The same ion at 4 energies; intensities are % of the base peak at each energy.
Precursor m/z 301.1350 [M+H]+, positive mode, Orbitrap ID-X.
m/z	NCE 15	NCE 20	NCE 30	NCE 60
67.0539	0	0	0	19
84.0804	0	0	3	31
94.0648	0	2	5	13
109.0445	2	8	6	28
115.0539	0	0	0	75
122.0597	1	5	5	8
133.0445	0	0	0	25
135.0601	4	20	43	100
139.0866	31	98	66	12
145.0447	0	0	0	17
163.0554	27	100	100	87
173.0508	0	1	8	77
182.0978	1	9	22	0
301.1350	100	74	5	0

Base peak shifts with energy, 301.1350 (C17H18FN2O2+) first, then 135.0601 (C9H8F+) at the top of the ramp.
fragments	163.0554 C10H8FO+; 145.0447 C10H6F+; 139.0866 C7H11N2O+; 135.0601 C9H8F+; 133.0445 C9H6F+; 115.0539 C9H7+; 109.0445 C7H6F+; 94.0648 C6H8N+
formula	C17H17FN2O2
smiles	O=C(Nc1noc2c1CCCC2)C1CC1c1ccc(F)cc1
